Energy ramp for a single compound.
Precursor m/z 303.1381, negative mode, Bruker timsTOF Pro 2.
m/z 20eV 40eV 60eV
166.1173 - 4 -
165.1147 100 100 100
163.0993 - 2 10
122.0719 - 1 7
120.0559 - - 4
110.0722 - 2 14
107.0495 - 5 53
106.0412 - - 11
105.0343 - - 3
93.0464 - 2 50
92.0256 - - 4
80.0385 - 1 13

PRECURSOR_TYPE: [M-H]-
Q: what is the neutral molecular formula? C14H17FN6O
Assigned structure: CN1CCN(C(=O)Nc2ccncc2F)CC1c1ncc[nH]1
Chemical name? N-(3-fluoropyridin-4-yl)-3-(1H-imidazol-2-yl)-4-methylpiperazine-1-carboxamide
